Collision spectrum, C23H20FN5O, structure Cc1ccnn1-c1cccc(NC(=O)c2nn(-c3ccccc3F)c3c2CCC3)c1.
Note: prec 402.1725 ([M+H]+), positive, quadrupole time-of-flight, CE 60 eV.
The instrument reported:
DOMINANT (30-100%):
135.0484 229.0780 [C13H10FN2O+]
INTERMEDIATE (5-30%):
122.0404 160.0568 161.0578 173.0516 [C10H6FN2+] 185.0641 [C12H8FN+] 201.0831 [C12H10FN2+] 227.0624 [C13H8FN2O+]
MINOR (0-5%):
80.0494 95.0294 [C6H4F+] 148.0564 154.0654 174.0719 186.0663 [C10H8N3O+] 200.0773
